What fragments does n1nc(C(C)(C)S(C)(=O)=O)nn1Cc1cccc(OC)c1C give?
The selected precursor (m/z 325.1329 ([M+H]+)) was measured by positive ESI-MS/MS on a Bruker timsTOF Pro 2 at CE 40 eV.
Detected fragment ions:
105.0704 (1.000) C8H9+, 135.0808 (0.572) C9H11O+, 79.0548 (0.125) C6H7+, 103.0546 (0.085) C8H7+, 77.0391 (0.074) C6H5+, 107.0860 (0.059) C8H11+, 159.0807 (0.038), 91.0545 (0.031) C7H7+
Ion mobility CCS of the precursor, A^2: 176.1
